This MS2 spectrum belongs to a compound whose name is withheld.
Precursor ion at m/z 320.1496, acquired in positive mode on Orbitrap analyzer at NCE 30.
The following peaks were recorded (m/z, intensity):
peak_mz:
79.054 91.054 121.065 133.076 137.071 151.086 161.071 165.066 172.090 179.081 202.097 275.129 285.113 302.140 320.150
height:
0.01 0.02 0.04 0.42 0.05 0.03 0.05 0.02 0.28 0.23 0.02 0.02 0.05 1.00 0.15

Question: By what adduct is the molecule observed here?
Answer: [M+H]+
Question: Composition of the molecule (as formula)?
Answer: C18H17N5O
Question: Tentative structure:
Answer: O=C(Nc1cccc(-c2ccn[nH]2)c1)c1ncnc2c1CCCC2
